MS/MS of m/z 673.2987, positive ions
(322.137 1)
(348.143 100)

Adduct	[2M+Na]+
Formula	C17H19N5O2
Fragments	348.143 C17H19N5NaO2+
Instrument	Bruker timsTOF Pro 2
Collision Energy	60 eV
Ccs	247.8
